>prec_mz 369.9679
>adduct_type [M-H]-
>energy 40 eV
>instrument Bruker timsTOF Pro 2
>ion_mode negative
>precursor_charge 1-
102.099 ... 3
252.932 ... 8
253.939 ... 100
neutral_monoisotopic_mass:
370.9762
Predicted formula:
C13H14BrN3OS2
Which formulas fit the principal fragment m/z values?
253.939 C8H5BrN3S-
Top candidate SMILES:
CCC(SC)C(=O)Nc1nc(-c2ccc(Br)cn2)cs1
